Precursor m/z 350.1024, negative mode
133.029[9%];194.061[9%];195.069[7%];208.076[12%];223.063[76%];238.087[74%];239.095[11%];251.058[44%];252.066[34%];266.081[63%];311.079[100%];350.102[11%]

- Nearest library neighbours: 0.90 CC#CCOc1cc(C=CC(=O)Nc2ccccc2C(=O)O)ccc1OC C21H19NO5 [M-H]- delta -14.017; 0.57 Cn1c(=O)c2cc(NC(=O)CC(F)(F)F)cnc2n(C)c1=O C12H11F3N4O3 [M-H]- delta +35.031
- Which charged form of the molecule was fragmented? [M-H]-
- Formulas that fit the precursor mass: C11H22ClF3N3O2P (+1.9 ppm), C20H17NO5 (-2.8 ppm), C12H19ClFN5O4 (-3.7 ppm), C16H13N7O3 (+4.8 ppm); 47 CHNOPSFCl formulas within 5 ppm
- Predicted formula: C20H17NO5
- Assign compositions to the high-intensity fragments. 311.079 C17H13NO5-; 266.081 C16H12NO3-; 238.087 C15H12NO2-
- Proposed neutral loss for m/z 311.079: C3H3
- Groups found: carboxylic acid; amide; methoxy; benzene ring; alkyne
- Can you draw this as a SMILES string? C#CCOc1ccc(C=CC(=O)Nc2ccccc2C(=O)O)cc1OC
- Which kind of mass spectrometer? Orbitrap ID-X, MSn scans merged into one pseudo-MS2
- Which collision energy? stepped or merged NCE 20/30/40/60
